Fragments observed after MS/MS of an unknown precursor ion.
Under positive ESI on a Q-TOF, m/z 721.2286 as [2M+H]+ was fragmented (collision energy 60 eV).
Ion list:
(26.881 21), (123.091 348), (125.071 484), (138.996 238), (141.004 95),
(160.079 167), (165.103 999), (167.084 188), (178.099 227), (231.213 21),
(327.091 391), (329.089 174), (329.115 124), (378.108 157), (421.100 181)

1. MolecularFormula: C16H17ClN6O2
2. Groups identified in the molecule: amide; lactam; benzene ring; pyrrolidine; aryl chloride
3. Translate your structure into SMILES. O=C(Cn1nnc(-c2ccc(Cl)cc2)n1)N1C2CCC1CC(=O)NC2
